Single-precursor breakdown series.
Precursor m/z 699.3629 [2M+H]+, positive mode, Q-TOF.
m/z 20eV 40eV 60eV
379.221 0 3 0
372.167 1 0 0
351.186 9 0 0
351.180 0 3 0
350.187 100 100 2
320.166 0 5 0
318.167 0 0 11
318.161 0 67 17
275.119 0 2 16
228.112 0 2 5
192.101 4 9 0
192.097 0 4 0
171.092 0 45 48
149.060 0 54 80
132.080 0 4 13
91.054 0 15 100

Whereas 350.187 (C21H24N3O2+) is the most intense fragment under gentle conditions, 91.054 (C7H7+) prevails under harsh ones.
Question: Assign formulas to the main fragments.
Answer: 350.187 C21H24N3O2+; 318.161 C20H20N3O+; 275.119 C18H15N2O+; 171.092 C11H11N2+; 149.060 C9H9O2+; 132.080 C9H10N+; 91.054 C7H7+
Question: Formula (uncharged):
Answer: C21H23N3O2
Question: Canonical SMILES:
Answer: COCc1ccc(C(=O)N(C)Cc2cnn(Cc3ccccc3)c2)cc1
